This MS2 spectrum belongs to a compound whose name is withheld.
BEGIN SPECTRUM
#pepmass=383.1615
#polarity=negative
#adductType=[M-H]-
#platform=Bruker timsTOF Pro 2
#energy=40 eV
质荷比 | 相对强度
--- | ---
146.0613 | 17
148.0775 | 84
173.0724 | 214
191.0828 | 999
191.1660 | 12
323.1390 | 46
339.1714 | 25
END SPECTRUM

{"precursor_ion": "C21H23N2O5-", "fragments": "323.1390 C19H19N2O3-, 191.0828 C10H11N2O2-, 173.0724 C10H9N2O-, 148.0775 C9H10NO-", "formula": "C21H24N2O5", "rdbe": "11", "groups": "carboxylic acid; amide; methoxy; benzene ring; pyridine", "smiles": "COc1cccc(C(C)(CC(=O)O)NC(=O)c2cc3c([nH]c2=O)CCCC3)c1", "name": "3-(3-methoxyphenyl)-3-[(2-oxo-1,2,5,6,7,8-hexahydroquinolin-3-yl)formamido]butanoic acid"}
